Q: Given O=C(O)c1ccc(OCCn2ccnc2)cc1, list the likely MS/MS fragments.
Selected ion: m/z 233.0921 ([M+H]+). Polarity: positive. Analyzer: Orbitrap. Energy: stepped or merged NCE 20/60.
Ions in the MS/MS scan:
Less abundant: 65.0385 [C5H5+],69.0447 [C3H5N2+],91.0543 [C7H7+],95.0494 [C6H7O+],95.0604 [C5H7N2+],96.0683 [C5H8N2+]
Abundant: 68.0368 [C3H4N2+],233.0928 [C12H13N2O3+]
